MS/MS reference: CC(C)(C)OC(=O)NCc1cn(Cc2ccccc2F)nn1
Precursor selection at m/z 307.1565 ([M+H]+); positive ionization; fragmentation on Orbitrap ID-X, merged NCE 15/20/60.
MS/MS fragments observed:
ms2 = [(109.0446, 94), (115.0541, 8), (122.0399, 13), (133.0448, 3), (135.0604, 3), (161.0635, 9), (162.0715, 35), (190.0777, 7), (207.1043, 35), (251.0939, 100)]
